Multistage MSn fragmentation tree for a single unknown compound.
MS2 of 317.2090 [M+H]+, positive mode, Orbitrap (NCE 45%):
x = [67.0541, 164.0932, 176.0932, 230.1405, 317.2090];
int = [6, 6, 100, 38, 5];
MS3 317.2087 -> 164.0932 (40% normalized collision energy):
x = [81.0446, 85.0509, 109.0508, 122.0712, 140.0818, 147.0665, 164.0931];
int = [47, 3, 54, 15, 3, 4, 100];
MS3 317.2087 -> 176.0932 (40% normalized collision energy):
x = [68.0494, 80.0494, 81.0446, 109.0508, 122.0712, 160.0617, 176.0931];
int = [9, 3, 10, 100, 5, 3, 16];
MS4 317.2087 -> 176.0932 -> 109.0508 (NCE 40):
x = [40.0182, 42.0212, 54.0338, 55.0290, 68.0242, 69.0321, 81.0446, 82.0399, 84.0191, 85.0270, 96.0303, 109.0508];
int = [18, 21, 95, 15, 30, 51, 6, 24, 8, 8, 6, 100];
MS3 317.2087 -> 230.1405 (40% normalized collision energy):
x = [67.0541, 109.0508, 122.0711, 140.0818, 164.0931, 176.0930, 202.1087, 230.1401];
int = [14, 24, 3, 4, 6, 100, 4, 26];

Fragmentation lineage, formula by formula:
C16H25N6O+ -(C9H15NO)-> C7H10N5+
C16H25N6O+ -(C8H15NO)-> C8H10N5+
C16H25N6O+ -(C4H9NO)-> C12H16N5+
formula: C16H24N6O
smiles: Cc1nc2ncnn2c(N2CCC(N3CCC(O)C3)CC2)c1C
